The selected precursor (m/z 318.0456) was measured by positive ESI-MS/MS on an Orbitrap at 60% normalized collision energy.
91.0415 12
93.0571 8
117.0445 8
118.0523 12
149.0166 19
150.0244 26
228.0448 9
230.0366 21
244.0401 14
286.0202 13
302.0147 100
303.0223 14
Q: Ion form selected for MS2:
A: [M+H]+
Q: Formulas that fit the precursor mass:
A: C12H10ClF2N3O3 (+1.4 ppm), C14H12N3O2PS (-1.5 ppm), C15H12ClN3OS (-2.0 ppm), C8H8F5N5OS (+4.3 ppm); 33 CHNOPSFCl formulas within 5 ppm
Q: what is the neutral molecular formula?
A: C15H12ClN3OS
Q: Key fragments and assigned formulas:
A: 303.0223 C14H10ClN3OS+; 302.0147 C14H9ClN3OS+; 286.0202 C14H9ClN3S+
Q: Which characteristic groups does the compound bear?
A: methoxy, benzene ring, aryl chloride
Q: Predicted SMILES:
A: COc1ccc(Cl)cc1-c1n[nH]c(=S)n1-c1ccccc1
Q: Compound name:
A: 5-(5-chloro-2-methoxyphenyl)-4-phenyl-2,4-dihydro-3H-1,2,4-triazole-3-thione
